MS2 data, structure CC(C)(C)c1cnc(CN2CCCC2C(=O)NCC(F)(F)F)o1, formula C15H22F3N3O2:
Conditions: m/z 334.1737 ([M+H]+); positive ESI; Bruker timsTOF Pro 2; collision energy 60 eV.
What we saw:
0-5% at m/z 83.073 [C5H9N+].
5-30% at m/z 68.050 [C4H6N+], 77.039, 79.055, 80.049 [C5H6N+], 81.057 [C5H7N+], 92.031 [C3H4F2N+], 94.066 [C6H8N+], 138.092.
30-100% at m/z 70.065 [C4H8N+], 96.081 [C6H10N+], 112.037 [C3H5F3N+].
CCS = 179.4
